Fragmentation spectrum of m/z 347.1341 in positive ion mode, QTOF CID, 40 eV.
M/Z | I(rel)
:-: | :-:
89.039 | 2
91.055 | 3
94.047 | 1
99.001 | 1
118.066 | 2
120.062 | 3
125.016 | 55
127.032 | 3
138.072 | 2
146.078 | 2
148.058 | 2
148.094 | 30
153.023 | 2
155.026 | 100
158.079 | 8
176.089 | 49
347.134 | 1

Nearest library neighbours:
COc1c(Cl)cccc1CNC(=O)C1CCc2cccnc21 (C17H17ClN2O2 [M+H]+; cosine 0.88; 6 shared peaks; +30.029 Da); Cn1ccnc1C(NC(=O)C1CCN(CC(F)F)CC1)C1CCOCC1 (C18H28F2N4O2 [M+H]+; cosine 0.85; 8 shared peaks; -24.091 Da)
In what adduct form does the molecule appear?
[M+H]+
Candidate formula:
C16H21ClF2N2O2
Top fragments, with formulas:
176.089 C8H12F2NO+, 158.079 C8H10F2N+, 148.094 C7H12F2N+
Name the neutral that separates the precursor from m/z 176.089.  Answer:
C8H10ClNO
Connectivity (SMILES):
C1(C(=O)NCc2ccc(Cl)cc2OC)CCN(CC(F)F)CC1
What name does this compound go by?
N-[(4-chloro-2-methoxyphenyl)methyl]-1-(2,2-difluoroethyl)piperidine-4-carboxamide
